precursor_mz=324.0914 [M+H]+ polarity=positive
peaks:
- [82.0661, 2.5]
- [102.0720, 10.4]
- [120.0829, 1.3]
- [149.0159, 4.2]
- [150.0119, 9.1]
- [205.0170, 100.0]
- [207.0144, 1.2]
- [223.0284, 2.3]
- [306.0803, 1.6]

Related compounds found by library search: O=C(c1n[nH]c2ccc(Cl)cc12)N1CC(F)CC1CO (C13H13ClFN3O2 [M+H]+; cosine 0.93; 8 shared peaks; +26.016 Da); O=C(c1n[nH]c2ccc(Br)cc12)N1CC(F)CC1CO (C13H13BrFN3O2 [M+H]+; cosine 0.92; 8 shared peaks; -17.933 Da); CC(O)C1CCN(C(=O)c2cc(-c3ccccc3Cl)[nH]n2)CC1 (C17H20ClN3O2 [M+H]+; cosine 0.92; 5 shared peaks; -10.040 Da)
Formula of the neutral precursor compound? C15H15ClFN3O2
In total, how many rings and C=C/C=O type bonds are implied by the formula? 9
Assigned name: [(2S,4S)-1-[5-(2-chlorophenyl)-1H-pyrazole-3-carbonyl]-4-fluoropyrrolidin-2-yl]methanol
Structure, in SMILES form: O=C(c1cc(-c2ccccc2Cl)[nH]n1)N1CC(F)CC1CO
MS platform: Bruker timsTOF Pro 2
Energy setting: 40 eV
CCS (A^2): 173.4
